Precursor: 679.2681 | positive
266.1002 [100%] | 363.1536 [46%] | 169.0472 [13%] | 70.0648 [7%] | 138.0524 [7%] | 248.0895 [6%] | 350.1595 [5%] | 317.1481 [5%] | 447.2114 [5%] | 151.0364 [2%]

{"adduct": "[M+Na]+", "formula": "C30H44N2O14", "rdbe": "10", "groups": "ester; amide; pyrrolidine", "name": "amyloid P-IN-1", "smiles": "O=C(OCOC(=O)C1CCCN1C(=O)CCCCC(=O)N1CCCC1C(=O)OCOC(=O)OC1CCOCC1)OC1CCOCC1", "instrument": "Orbitrap ID-X, MSn scans merged into one pseudo-MS2", "collision_energy": "stepped or merged NCE 20/40/45/60"}
